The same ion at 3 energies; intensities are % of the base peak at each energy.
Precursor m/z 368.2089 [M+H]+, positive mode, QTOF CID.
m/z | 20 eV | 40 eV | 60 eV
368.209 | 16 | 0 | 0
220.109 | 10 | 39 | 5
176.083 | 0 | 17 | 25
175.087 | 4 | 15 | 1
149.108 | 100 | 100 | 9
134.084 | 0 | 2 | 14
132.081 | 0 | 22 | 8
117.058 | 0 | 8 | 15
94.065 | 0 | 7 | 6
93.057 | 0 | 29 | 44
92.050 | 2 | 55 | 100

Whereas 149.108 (C9H13N2+) is the most intense fragment under gentle conditions, 92.050 (C6H6N+) prevails under harsh ones.
{"fragments": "220.109 C11H14N3O2+, 176.083 C9H10N3O+, 175.087 C10H11N2O+, 149.108 C9H13N2+, 134.084 C8H10N2+, 132.081 C9H10N+, 117.058 C8H7N+, 93.057 C6H7N+", "formula": "C20H25N5O2", "smiles": "O=C(NCc1ccnc(N2CCOCC2)c1)N(Cc1ccccn1)C1CC1"}
